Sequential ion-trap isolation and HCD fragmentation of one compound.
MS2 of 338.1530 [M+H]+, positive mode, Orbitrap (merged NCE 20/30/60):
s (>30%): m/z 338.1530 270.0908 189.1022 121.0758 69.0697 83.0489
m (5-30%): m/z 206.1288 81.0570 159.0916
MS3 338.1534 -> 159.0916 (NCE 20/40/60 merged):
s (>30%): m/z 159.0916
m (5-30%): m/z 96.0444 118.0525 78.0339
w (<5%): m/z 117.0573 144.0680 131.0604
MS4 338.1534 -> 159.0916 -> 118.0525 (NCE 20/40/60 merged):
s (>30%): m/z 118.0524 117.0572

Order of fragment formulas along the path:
C16H24N3O3S+ -(C6H13NO3S)-> C10H11N2+ -(C3H5)-> C7H6N2+
formula	C16H23N3O3S
smiles	CC1CC(NS(=O)(=O)c2cccc(N3CC4COCC4C3)n2)C1
